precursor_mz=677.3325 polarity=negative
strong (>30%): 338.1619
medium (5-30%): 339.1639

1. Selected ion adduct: [2M-H]-
2. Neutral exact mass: 339.1695
3. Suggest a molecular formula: C18H21N5O2
4. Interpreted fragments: 338.1619 C18H20N5O2-
5. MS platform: Bruker timsTOF Pro 2
6. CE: 20 eV
7. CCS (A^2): 244.8
